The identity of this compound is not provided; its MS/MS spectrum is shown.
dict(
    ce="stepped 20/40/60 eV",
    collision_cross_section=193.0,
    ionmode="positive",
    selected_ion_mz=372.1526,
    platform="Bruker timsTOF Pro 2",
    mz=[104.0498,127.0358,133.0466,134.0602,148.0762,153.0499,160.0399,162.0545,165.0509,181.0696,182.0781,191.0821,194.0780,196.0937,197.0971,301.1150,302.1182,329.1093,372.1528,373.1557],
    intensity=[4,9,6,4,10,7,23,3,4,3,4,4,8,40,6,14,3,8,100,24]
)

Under [M+H]+, neutral M equals 372.1526 - 1.0073 = 371.1453 Da.
formula_candidates=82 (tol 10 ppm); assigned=C20H19F2N3O2; error=+2.1 ppm; rdbe=12
Which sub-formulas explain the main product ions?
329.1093 C18H15F2N2O2+, loss of C2H5N
301.1150 C17H15F2N2O+, loss of C3H5NO
196.0937 C11H12F2N+, loss of C9H8N2O2
194.0780 C11H10F2N+, loss of C9H10N2O2
160.0399 C9H6NO2+, loss of C11H14F2N2
153.0499 C9H7F2+, loss of C11H13N3O2
127.0358 C7H5F2+, loss of C13H15N3O2
Fragment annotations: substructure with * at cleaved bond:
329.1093 *CC(NC(=O)c1cc2nc(C)ccc2o1)C(*)c1ccc(F)c(F)c1
196.0937 *C1CCN(C)C1c1ccc(F)c(F)c1
194.0780 *C1CCN(C)C1c1ccc(F)c(F)c1
160.0399 *C(=O)c1cc2nc(C)ccc2o1
The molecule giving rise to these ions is Cc1ccc2oc(C(=O)NC3CCN(C)C3c3ccc(F)c(F)c3)cc2n1 (C20H19F2N3O2).
